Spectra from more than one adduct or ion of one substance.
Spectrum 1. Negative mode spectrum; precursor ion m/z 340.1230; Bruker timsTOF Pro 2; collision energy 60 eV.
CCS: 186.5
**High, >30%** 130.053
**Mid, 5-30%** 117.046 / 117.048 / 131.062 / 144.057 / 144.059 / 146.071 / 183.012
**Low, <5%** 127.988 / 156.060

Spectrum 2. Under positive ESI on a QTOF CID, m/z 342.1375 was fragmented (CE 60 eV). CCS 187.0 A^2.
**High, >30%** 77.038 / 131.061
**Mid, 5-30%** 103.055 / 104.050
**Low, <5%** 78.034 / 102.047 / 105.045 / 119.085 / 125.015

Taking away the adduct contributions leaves 341.1303 from 340.1230 as [M-H]-, 341.1302 from 342.1375 as [M+H]+.
Question: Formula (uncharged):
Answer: C19H20ClN3O
Question: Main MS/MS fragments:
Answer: from the [M+H]+ precursor, 131.061 C8H7N2+; 103.055 C8H7+; 102.047 C8H6+; 77.038 C6H5+
Question: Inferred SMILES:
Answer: OCC1CN(Cc2ccc3cn[nH]c3c2)CC1c1ccc(Cl)cc1
